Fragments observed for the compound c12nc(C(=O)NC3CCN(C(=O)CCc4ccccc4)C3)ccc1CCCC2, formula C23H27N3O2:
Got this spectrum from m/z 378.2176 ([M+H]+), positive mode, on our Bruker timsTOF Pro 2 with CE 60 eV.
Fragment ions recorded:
- +++ [above 30% of base peak]: 105.0703 [C8H9+] / 132.0810 [C9H10N+]
- ++ [5-30%]: 70.0657 [C4H8N+] / 91.0548 [C7H7+] / 115.0548 [C9H7+] / 117.0576 [C8H7N+] / 159.0920 [C10H11N2+] / 200.1185 [C12H14N3+]
